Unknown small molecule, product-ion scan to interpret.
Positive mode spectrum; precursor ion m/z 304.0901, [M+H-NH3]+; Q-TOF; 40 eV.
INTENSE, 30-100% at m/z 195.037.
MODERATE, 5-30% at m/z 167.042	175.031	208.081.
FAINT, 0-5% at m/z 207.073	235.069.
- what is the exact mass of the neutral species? 320.1085
- Elemental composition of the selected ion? C15H12F2N3O2+
- Which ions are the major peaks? 195.037 C9H5F2N2O+; 167.042 C8H5F2N2+
- Label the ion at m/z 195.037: C9H5F2N2O+
- Fragment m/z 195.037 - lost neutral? C6H7NO
- Neutral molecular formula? C15H14F2N4O2
- Note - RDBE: 10
- Functional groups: amide, benzene ring, pyrrolidine, imidazole
- Candidate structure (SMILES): FC(F)c1nc2cc(C(=O)N3CC4CC3(C(N)=O)C4)ccc2[nH]1
- Identify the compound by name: 2-[2-(difluoromethyl)-1H-1,3-benzodiazole-5-carbonyl]-2-azabicyclo[2.1.1]hexane-1-carboxamide
